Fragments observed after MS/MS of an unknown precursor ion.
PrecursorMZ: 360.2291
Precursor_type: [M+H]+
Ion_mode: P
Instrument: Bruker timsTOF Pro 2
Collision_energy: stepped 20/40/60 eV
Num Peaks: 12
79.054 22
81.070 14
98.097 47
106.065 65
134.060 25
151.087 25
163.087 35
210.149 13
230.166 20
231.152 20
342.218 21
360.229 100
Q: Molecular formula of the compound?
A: C20H29N3O3
Q: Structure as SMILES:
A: CCc1cccc(C(=O)N2CCC(NC(=O)C3CC3C(C)O)C2(C)C)n1
